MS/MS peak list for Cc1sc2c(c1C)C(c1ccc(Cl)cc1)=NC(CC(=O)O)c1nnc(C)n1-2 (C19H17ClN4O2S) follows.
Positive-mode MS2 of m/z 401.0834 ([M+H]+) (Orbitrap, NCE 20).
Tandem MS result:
Minor (below 5%): m/z 340.0680
Moderate (5-30%): m/z 84.0556,274.0457,341.0625,342.0701,357.0938
Major (above 30% of base peak): m/z 383.0735,401.0837
